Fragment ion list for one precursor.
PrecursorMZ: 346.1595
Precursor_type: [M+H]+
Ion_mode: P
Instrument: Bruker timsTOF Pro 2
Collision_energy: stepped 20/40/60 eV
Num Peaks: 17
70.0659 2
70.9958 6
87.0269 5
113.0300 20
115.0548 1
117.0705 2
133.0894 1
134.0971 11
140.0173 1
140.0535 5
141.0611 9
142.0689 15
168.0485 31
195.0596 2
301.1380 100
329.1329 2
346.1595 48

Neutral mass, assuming [M+H]+: 346.1595 - 1.0073 = 345.1522 Da.
Formula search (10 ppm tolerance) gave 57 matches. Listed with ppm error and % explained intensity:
C10H25ClFN7OS +2.4 ppm, 71%
C9H25FN7O2PS +2.9 ppm, 74%
C18H23N3O2S +3.3 ppm, 96%
C10H19N9O5 +3.8 ppm, 70%
C18H23N3O2S explains the most fragment signal, so it is taken as the formula (+3.3 ppm, 9 rings plus double bonds).
MS2 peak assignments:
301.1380 C17H21N2OS+, loss of formamide (or NH3 + CO) (CH3NO)
168.0485 C8H10NOS+, loss of C10H14N2O
142.0689 C7H12NS+, loss of C11H12N2O2
134.0971 C9H12N+, loss of C9H12N2O2S
113.0300 C5H7NS+, loss of C13H17N2O2
Bond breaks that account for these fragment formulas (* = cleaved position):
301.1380 *C(NC(=O)c1sc(CCC)nc1C)C(C)c1ccccc1
168.0485 *C(=O)c1sc(CCC)nc1C
142.0689 *c1sc(CCC)nc1C
134.0971 *NC(*)C(C)c1ccccc1
So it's CCCc1nc(C)c(C(=O)NC(C(N)=O)C(C)c2ccccc2)s1, which fits C18H23N3O2S.
